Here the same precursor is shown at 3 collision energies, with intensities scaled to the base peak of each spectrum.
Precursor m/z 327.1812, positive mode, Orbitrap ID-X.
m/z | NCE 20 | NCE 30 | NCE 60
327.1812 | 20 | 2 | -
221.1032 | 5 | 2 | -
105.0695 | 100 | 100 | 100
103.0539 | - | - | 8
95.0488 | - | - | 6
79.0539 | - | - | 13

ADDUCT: [M+H]+
FORMULA: C18H22N4O2
SMILES: Cc1ccccc1CN(C)C(=O)c1ccnc(N2CCOCC2)n1
